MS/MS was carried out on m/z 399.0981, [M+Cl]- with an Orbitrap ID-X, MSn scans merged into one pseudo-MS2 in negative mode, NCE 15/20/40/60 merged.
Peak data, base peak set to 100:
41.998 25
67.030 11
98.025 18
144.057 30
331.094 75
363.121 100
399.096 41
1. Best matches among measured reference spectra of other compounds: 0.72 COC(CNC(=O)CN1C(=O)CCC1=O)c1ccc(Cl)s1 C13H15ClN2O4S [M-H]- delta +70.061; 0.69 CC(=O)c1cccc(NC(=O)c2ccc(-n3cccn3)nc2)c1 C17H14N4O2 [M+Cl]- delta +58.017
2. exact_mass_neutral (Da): 364.1284
3. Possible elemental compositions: C18H16N6O3 (+0.9 ppm), C13H25ClF3N2O2P (-2.0 ppm), C17H26ClFO3S (+3.2 ppm), C9H23Cl2FN8O2 (-5.0 ppm); 57 CHNOPSFCl formulas within 5 ppm
4. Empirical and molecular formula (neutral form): C18H16N6O3
5. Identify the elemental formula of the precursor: C18H16ClN6O3-
6. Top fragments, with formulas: 363.121 C18H15N6O3-; 144.057 C8H6N3-; 67.030 C3H3N2-; 41.998 CNO-
7. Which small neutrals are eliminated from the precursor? ClH (hydrogen chloride) to 363.121
8. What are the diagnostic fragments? 41.998 = cyanate
9. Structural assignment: O=C(CCc1nc(-c2ccco2)no1)NCc1ccnc(-n2ccnc2)c1
